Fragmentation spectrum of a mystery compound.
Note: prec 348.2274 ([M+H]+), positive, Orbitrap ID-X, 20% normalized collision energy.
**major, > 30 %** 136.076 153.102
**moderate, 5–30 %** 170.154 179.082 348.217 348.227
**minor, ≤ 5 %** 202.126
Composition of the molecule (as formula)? C19H29N3O3
Candidate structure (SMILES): Cc1ccc(CNC(=O)NC2CCC3(CCOCC3)CC2)c(=O)n1C
